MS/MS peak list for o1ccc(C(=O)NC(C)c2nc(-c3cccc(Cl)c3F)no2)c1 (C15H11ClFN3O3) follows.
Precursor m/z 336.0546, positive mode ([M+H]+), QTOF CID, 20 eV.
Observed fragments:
95.0131 100 C5H3O2+
138.0558 32
336.0551 11 C15H12ClFN3O3+
225.0226 5 C10H7ClFN2O+
